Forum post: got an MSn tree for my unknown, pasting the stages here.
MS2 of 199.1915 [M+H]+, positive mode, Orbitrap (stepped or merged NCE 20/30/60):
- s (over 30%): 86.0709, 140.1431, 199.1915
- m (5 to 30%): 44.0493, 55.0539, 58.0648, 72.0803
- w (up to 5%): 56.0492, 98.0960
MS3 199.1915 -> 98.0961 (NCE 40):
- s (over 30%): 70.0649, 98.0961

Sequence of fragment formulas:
C10H23N4+ -(C4H11N3)-> C6H12N+
Question: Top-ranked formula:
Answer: C10H22N4
Question: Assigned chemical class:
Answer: Organic nitrogen compounds > Organonitrogen compounds > Guanidines
Question: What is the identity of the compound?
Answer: guanethidine sulfate
Question: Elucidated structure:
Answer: NC(N)=NCCN1CCCCCCC1
